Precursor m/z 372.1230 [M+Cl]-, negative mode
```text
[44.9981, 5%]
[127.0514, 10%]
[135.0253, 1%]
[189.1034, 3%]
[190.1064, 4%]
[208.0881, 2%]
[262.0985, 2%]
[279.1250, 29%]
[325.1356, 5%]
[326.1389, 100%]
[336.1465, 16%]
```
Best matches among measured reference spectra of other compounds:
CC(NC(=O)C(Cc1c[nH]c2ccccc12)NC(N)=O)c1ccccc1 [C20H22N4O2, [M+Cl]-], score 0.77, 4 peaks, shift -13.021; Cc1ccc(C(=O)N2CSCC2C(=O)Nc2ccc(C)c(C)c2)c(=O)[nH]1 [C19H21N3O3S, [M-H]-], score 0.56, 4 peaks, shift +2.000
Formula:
C18H19N5O2
Enter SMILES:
CNC(=O)NCCC(=O)Nc1ccc(-n2ncc3ccccc32)cc1
Instrument:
Orbitrap ID-X
Collision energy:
NCE 20
